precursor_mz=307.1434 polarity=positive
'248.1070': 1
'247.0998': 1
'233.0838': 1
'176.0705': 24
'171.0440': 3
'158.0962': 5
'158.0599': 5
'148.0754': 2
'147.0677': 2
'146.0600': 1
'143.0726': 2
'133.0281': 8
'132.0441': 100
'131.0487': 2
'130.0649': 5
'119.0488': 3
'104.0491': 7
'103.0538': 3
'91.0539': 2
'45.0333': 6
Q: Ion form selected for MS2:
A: [M+H]+
Q: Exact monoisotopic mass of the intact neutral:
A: 306.1368
Q: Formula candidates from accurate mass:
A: C9H16F2N8O2 (-1.0 ppm), C19H18N2O2 (-2.3 ppm), C12H23F4O2P (-3.4 ppm); 16 CHNOPSFCl formulas within 5 ppm
Q: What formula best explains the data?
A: C19H18N2O2
Q: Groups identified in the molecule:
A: lactam; alcohol; benzene ring; indole
Q: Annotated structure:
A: Cn1cc(C2c3ccccc3C(=O)N2CCO)c2ccccc21
Q: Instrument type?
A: Orbitrap ID-X
Q: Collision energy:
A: NCE 60
